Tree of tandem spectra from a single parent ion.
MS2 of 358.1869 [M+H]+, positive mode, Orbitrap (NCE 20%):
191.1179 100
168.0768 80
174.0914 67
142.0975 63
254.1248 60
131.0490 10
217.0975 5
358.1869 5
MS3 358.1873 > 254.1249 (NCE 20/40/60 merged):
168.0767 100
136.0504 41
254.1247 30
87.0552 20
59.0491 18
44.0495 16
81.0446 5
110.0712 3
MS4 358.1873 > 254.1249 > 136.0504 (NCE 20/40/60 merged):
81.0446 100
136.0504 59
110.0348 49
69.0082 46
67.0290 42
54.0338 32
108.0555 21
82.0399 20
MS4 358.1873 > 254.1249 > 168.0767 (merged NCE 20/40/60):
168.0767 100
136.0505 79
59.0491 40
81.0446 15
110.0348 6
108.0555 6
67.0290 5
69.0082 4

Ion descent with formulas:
C18H24N5O3+ -(C8H8)-> C10H16N5O3+ -(C4H10N2O2)-> C6H6N3O+
C18H24N5O3+ -(C8H8)-> C10H16N5O3+ -(C3H6N2O)-> C7H10N3O2+
Based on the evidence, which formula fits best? C18H23N5O3
Any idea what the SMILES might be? C1CNC(=O)CC(c2ccccc2)N1C(=O)Nc1ccn(CCOC)n1
